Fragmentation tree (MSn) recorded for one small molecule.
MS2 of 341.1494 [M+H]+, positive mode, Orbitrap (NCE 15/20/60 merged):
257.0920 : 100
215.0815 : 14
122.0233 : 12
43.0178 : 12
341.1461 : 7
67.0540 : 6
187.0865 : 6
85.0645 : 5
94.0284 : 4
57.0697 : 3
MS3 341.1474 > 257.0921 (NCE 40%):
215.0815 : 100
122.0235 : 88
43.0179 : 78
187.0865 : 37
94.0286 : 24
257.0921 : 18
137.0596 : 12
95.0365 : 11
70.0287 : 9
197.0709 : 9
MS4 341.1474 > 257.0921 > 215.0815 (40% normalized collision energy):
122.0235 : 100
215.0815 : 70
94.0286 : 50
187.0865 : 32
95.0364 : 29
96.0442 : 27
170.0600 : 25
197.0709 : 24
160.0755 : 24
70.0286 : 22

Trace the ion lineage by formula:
C19H21N2O4+ -(C5H8O)-> C14H13N2O3+ -(C2H2O)-> C12H11N2O2+
FORMULA: C19H20N2O4
SMILES: CC(=O)c1ccc(NC(=O)c2ccnc(OC3CCOCC3)c2)cc1
